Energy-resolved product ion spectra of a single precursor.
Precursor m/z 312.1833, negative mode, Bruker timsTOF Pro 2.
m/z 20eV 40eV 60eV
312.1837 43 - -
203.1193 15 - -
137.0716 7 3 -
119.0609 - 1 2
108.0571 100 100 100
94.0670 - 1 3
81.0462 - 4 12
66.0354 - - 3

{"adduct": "[M-H]-", "fragments": "203.1193 C12H15N2O-, 108.0571 C5H6N3-", "formula": "C17H23N5O", "smiles": "Cc1cc(C)c(C(=O)N2CCCC2Cn2cc(C3CC3)nn2)[nH]1"}
